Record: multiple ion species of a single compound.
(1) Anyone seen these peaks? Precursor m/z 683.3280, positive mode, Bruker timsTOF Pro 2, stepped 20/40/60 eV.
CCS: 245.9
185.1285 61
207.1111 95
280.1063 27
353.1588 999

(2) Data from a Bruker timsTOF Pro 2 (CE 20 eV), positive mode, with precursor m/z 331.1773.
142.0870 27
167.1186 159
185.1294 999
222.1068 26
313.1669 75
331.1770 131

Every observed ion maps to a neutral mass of 330.1694 from 683.3280 as [2M+Na]+; 330.1700 from 331.1773 as [M+H]+.
{"formula": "C17H22N4O3", "fragments": "from the [2M+Na]+ precursor, 353.1588 C17H22N4NaO3+; 207.1111 C9H16N2NaO2+; 185.1285 C9H17N2O2+", "smiles": "CNC(=O)CC1(O)CCCN(Cc2nc(-c3ccccc3)no2)C1"}
